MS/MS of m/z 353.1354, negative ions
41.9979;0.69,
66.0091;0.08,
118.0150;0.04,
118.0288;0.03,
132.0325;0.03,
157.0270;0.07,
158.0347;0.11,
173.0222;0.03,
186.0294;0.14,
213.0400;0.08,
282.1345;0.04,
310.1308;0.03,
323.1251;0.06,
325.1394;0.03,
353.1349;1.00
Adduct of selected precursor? [M-H]-
What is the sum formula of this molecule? C17H18N6O3
What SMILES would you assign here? CC1CCCN(c2nc3nonc3nc2Nc2ccc3c(c2)OCO3)C1
Name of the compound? N-(1,3-benzodioxol-5-yl)-6-(3-methylpiperidin-1-yl)[1,2,5]oxadiazolo[3,4-b]pyrazin-5-amine
Instrument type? Orbitrap ID-X
Which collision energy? stepped or merged NCE 20/30/60
